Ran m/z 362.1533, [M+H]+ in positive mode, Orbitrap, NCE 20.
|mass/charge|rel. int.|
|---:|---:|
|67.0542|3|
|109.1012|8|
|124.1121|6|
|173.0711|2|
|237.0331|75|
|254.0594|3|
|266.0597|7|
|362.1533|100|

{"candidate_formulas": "C18H23N3O3S (0.0 ppm), C10H25ClFN7O2S (-0.8 ppm), C19H24NO4P (+4.8 ppm); 40 CHNOPSFCl formulas within 5 ppm", "formula": "C18H23N3O3S", "fragments": "266.0597 C11H12N3O3S+, 237.0331 C10H9N2O3S+, 124.1121 C8H14N+, 109.1012 C8H13+, 67.0542 C5H7+", "smiles": "COc1ccccc1-n1cc(S(=O)(=O)N2CC3(CCCCC3)C2)cn1", "name": "2-{[1-(2-methoxyphenyl)-1H-pyrazol-4-yl]sulfonyl}-2-azaspiro[3.5]nonane"}
